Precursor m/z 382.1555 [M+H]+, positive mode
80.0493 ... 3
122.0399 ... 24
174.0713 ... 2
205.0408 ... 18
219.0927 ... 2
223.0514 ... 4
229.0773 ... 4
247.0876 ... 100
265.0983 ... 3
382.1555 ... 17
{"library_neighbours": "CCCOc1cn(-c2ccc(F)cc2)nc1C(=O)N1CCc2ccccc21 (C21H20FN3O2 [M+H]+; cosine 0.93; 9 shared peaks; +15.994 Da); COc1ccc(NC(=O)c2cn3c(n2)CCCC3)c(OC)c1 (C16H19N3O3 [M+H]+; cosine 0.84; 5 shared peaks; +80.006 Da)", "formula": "C21H20FN3O3", "fragments": "247.0876 C13H12FN2O2+; 229.0773 C13H10FN2O+; 205.0408 C10H6FN2O2+", "groups": "amide, ketone, benzene ring, pyrazole, aryl fluoride", "smiles": "CCCOc1cn(-c2ccc(F)cc2)nc1C(=O)Nc1cccc(C(C)=O)c1", "instrument": "Orbitrap ID-X", "collision_energy": "stepped or merged NCE 15/20/60"}
